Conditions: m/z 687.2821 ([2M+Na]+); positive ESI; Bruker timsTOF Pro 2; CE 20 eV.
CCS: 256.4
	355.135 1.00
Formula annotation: C14H19F3N4O2
What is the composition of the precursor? C28H38F6N8NaO4+
